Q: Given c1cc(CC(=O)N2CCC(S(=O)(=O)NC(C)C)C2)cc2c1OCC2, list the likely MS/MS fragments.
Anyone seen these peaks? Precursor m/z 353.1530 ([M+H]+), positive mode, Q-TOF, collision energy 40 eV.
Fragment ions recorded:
DOMINANT [> 30 %]: 133.065 [C9H9O+] | INTERMEDIATE [5–30 %]: 134.028 [C4H8NO2S+] 193.101 | MINOR [≤ 5 %]: 70.066 [C4H8N+] 105.071 [C8H9+] 151.054 [C4H11N2O2S+]
